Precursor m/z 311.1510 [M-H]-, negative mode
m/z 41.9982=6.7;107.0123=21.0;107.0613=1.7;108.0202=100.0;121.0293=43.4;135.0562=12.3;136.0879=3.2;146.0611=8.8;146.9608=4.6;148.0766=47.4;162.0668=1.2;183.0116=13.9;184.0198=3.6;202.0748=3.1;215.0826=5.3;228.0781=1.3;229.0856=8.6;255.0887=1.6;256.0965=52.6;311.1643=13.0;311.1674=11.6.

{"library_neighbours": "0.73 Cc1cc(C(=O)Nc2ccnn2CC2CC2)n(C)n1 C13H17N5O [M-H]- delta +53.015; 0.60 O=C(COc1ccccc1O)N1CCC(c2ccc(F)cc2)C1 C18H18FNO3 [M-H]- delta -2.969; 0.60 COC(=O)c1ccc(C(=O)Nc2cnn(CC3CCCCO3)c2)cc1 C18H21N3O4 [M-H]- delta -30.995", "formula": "C17H20N4O2", "precursor_ion": "C17H19N4O2-", "groups": "amide, benzene ring, pyrazole", "smiles": "CN(C)C(=O)c1ccc(C(=O)Nc2cnn(CC3CC3)c2)cc1", "instrument": "Orbitrap ID-X", "collision_energy": "NCE 45%"}
